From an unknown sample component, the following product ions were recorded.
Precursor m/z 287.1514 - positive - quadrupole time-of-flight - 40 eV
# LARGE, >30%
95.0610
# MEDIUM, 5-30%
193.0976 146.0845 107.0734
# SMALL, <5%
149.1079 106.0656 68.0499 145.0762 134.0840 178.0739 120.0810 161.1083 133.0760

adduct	[M+H]+
neutral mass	286.1430
precursor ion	C15H19N4O2+
fragments	193.0976 C10H13N2O2+; 149.1079 C9H13N2+; 146.0845 C9H10N2+; 107.0734 C7H9N+; 106.0656 C7H8N+; 95.0610 C5H7N2+
formula	C15H18N4O2
rdbe	9
groups	aniline nitrogen; carbamate; benzene ring; pyrazole
smiles	Cc1c[nH]nc1CNc1cccc(N2CCOC2=O)c1C
